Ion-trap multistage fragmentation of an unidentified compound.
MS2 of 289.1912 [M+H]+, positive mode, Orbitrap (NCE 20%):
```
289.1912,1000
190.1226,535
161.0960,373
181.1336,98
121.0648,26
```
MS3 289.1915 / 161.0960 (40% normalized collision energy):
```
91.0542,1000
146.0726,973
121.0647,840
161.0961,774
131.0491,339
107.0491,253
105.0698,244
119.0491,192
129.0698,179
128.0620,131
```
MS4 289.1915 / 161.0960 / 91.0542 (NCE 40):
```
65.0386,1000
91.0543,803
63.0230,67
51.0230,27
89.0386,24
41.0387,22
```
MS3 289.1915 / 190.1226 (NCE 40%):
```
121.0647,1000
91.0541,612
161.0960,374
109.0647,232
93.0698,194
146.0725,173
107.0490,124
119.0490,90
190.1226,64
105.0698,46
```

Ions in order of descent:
C17H25N2O2+, minus C6H12N2O gives C11H13O+, minus C4H6O gives C7H7+
C17H25N2O2+, minus C5H9NO gives C12H16NO+
Q: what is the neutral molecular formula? C17H24N2O2
Predicted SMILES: C1(c2ccccc2OC)CCCN1CC(=O)NCC1CC1
